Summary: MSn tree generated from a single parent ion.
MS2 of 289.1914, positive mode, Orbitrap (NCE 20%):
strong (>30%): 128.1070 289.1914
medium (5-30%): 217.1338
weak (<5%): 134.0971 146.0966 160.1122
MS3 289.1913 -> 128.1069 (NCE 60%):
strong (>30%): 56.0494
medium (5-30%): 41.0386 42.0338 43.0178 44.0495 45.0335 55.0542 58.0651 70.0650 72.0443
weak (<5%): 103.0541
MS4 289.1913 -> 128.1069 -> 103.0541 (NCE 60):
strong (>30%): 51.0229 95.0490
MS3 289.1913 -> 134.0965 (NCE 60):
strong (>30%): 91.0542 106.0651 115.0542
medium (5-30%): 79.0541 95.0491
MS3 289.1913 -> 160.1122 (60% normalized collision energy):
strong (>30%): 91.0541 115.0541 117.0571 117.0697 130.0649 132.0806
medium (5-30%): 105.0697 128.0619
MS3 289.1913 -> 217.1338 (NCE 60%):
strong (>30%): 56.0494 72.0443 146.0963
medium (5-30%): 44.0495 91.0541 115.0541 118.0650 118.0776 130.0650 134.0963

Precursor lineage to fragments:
C17H25N2O2+ -(C10H11NO)-> C7H14NO+
C17H25N2O2+ -(C8H13NO2)-> C9H12N+
C17H25N2O2+ -(C4H8O)-> C13H17N2O+
Question: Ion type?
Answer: [M+H]+
Question: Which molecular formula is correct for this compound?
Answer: C17H24N2O2
Question: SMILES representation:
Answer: O1CCN(CC(=O)Nc2ccc3c(c2)CCC3)C(C)(C)C1
